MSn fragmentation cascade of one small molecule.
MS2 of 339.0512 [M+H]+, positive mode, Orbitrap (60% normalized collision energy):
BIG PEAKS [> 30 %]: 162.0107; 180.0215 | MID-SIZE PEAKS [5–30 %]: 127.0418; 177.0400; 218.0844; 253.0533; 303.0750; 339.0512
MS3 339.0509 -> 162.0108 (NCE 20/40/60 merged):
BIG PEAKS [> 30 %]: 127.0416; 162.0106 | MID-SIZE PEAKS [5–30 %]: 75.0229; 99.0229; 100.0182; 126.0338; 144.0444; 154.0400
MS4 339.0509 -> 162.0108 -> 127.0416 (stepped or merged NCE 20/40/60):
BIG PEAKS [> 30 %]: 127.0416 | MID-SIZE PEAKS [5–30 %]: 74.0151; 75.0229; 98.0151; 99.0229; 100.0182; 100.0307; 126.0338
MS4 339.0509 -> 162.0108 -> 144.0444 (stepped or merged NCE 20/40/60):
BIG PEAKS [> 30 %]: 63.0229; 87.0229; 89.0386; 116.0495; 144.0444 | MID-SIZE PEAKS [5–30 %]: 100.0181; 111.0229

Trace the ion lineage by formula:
C16H11ClF3N2O+ -(C7H6F3NO)-> C9H5ClN+ -(Cl)-> C9H5N+
Formula: C16H10ClF3N2O. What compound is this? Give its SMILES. c1ccc2ccc(Nc3ccc(OC(F)(F)F)cc3)nc2c1Cl.
